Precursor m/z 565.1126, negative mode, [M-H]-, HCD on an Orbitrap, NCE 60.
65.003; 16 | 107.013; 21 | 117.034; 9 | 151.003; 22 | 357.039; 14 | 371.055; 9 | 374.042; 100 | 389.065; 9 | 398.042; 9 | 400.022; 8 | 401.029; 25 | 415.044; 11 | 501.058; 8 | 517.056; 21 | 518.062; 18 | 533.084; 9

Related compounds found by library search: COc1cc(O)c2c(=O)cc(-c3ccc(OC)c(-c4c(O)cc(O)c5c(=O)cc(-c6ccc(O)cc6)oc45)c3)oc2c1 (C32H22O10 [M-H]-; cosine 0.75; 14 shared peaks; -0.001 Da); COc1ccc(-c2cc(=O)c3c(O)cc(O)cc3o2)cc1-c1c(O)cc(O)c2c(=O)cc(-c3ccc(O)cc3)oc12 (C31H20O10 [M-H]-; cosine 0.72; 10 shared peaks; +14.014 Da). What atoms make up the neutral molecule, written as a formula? C32H22O10. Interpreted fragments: 518.062 C30H14O9-, 517.056 C30H13O9-, 151.003 C7H3O4-. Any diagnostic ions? 151.003 = flavonoid A-ring RDA ion (1,3A-). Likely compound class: Phenylpropanoids and polyketides > Flavonoids > Biflavonoids and polyflavonoids. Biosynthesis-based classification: Shikimates and Phenylpropanoids / Flavonoids / Flavones. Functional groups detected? phenol, methoxy, benzene ring. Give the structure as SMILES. COc1ccc(-c2cc(=O)c3c(O)cc(O)c(-c4cc(-c5cc(=O)c6c(O)cc(O)cc6o5)ccc4OC)c3o2)cc1. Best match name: Isoginkgetin. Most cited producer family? Ginkgoaceae.
